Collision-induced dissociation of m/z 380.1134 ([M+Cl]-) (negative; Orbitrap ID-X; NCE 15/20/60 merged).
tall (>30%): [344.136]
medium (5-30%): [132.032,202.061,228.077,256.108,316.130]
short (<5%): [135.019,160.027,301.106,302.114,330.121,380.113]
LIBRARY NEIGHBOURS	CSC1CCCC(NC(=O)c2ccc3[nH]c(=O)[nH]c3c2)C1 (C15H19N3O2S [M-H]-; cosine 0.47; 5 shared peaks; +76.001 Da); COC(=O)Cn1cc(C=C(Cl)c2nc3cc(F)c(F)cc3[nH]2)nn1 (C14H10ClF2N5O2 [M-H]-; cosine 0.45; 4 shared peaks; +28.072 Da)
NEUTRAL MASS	345.1437
CANDIDATE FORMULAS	C16H19N5O4 (+0.9 ppm), C13H23ClF3N3O2 (+2.6 ppm), C12H23F3N3O3P (+3.1 ppm); 29 CHNOPSFCl formulas within 5 ppm
FORMULA	C16H19N5O4
FRAGMENTS	344.136 C16H18N5O4-; 330.121 C15H16N5O4-
NEUTRAL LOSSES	ClH (hydrogen chloride) to 344.136
RDBE	10
GROUPS	carboxylic acid, amide, methoxy, benzene ring
SMILES	O=C(NC1CCC(C(=O)O)CC1)c1ccc(OC)c(-n2cnnn2)c1
